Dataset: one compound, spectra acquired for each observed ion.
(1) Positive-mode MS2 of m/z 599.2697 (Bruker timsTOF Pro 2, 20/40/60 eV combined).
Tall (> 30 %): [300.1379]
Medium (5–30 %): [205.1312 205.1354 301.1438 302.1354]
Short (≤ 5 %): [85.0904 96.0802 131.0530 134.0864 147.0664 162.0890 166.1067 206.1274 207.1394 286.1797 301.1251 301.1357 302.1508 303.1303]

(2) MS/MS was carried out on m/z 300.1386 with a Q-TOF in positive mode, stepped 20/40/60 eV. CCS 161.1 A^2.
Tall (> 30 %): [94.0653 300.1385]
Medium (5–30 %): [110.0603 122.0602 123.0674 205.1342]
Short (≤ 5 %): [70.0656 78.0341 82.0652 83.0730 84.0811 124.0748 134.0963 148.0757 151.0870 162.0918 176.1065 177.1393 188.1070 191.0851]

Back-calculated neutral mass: 299.1312 from 599.2697 as [2M+H]+; 299.1313 from 300.1386 as [M+H]+.
1. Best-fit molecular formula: C13H21N3O3S
2. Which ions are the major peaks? from the [2M+H]+ precursor, 300.1379 C13H22N3O3S+
3. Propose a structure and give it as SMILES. Cn1ccc(CN2CCCC(NS(C)(=O)=O)C2)cc1=O
4. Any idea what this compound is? N-{1-[(1-methyl-2-oxo-1,2-dihydropyridin-4-yl)methyl]piperidin-3-yl}methanesulfonamide
